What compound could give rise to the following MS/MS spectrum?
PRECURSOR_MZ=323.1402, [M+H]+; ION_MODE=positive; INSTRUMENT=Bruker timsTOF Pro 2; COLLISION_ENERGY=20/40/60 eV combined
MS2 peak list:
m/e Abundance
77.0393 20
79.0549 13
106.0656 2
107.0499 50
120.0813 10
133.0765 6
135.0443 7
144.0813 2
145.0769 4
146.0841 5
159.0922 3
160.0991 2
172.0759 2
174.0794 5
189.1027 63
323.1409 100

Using [M+H]+, the arithmetic 323.1402 - 1.0073 gives 322.1329 Da for M.
A 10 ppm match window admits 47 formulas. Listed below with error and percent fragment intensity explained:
C16H19FN2O4 +0.1 ppm, 99%
C19H18N2O3 +3.7 ppm, 99%
C14H19ClN6O +6.3 ppm, 99%
Candidate C19H18N2O3 preferred (+3.7 ppm, RDBE 12); candidates such as C16H19FN2O4 achieve the same coverage only with more heteroatom kinds.
Main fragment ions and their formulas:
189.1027 C11H13N2O+, loss of C8H6O2
174.0794 C10H10N2O+, loss of C9H9O2
135.0443 C8H7O2+, loss of C11H12N2O
120.0813 C8H10N+, loss of C11H9NO3
107.0499 C7H7O+, loss of C12H12N2O2
79.0549 C6H7+, loss of C13H12N2O3
77.0393 C6H5+, loss of C13H14N2O3; phenyl
Fragment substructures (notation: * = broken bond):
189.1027 *Nc1cc(-c2nc(C)co2)ccc1C
135.0443 *C(=O)Cc1ccccc1O
107.0499 *Cc1ccccc1O
79.0549 *c1ccccc1*
This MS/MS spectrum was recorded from Cc1coc(-c2ccc(C)c(NC(=O)Cc3ccccc3O)c2)n1, which has the formula C19H18N2O3.
